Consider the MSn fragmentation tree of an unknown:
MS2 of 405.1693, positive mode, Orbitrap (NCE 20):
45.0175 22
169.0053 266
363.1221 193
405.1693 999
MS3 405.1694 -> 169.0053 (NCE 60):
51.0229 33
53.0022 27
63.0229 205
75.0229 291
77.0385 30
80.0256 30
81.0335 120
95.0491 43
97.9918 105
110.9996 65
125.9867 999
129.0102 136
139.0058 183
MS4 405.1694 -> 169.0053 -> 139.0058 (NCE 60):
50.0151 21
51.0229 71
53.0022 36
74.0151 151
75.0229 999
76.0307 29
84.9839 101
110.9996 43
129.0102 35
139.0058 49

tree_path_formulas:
C20H26ClN4O3+ -(C12H20N4O)-> C8H6ClO2+
Adduct	[M+H]+
Formula	C20H25ClN4O3
Smiles	CCCOc1cc(N2CCN(C(=O)c3cc(Cl)ccc3OC)CC2)nc(C)n1
